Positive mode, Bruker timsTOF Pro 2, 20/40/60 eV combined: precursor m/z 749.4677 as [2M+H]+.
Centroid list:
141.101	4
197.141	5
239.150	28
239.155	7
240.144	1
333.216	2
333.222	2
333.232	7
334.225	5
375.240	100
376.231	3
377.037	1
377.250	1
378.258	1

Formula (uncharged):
C20H30N4O3
Connectivity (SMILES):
CCc1nc(CN(C(C)=O)C2CCN(C(=O)CC3CC4CCC3C4)C2)no1
